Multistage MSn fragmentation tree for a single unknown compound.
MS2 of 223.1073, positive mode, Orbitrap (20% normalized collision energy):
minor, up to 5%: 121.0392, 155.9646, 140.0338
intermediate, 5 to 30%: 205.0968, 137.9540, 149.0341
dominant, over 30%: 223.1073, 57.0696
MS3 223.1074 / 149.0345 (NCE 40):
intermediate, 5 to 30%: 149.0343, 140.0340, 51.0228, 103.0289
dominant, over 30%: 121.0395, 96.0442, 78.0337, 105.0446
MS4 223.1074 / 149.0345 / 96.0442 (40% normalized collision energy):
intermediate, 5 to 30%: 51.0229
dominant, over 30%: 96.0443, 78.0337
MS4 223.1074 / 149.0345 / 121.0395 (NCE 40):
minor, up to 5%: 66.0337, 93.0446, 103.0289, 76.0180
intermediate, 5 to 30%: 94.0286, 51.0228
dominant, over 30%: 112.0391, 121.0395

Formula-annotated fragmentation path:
C11H15N2O3+, minus C4H10O gives C7H5N2O2+, minus CO gives C6H5N2O+
Precursor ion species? [M+H]+. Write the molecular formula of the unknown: C11H14N2O3. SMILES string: CC(C)(C)C(=O)Nc1ccc(C(=O)O)cn1.
